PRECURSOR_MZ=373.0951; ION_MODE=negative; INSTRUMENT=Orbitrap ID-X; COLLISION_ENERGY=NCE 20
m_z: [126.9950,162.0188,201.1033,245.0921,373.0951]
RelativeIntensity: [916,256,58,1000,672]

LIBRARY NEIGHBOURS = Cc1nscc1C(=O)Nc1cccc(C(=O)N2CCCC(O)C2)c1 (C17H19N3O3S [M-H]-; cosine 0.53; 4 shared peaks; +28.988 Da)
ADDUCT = [M-H]-
NEUTRAL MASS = 374.1033
FORMULA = C19H19ClN2O4
FRAGMENTS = 245.0921 C13H13N2O3-; 201.1033 C12H13N2O-; 162.0188 C8H4NO3-; 126.9950 C6H4ClO-
SMILES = O=C(O)c1cccc(NC(=O)N2CCC(Oc3ccccc3Cl)CC2)c1
